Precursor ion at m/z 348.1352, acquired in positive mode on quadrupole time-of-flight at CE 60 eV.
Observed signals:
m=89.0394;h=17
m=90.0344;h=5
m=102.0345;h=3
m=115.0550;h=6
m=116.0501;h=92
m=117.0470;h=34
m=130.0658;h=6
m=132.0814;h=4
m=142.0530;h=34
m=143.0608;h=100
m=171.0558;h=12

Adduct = [M+H]+
Fragments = 171.0558 C10H7N2O+; 143.0608 C9H7N2+; 142.0530 C9H6N2+; 116.0501 C8H6N+; 89.0394 C7H5+
Formula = C20H17N3O3
Groups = carboxylic acid, amide, benzene ring, pyrazole
Name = 2-[3-(1H-pyrazol-1-yl)benzoyl]-1,2,3,4-tetrahydroisoquinoline-3-carboxylic acid
Smiles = O=C(O)C1Cc2ccccc2CN1C(=O)c1cccc(-n2cccn2)c1
